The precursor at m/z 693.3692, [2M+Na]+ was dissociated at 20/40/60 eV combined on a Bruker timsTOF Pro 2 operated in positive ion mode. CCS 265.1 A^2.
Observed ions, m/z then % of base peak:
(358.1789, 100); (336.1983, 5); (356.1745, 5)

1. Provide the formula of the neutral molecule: C19H26FNO3
